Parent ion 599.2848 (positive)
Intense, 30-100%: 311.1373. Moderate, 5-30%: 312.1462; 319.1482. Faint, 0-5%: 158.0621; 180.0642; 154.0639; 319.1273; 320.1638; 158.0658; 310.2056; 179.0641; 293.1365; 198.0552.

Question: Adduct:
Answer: [2M+Na]+
Question: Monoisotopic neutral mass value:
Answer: 288.1474
Question: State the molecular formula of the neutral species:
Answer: C16H20N2O3
Question: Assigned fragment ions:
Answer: 311.1373 C16H20N2NaO3+
Question: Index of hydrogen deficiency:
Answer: 8
Question: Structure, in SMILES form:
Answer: c1ccc2c(C(=O)NC(CCCC)C(=O)O)cn(C)c2c1
Question: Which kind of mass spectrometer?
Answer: Bruker timsTOF Pro 2
Question: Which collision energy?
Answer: 40 eV
Question: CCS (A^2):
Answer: 248.9
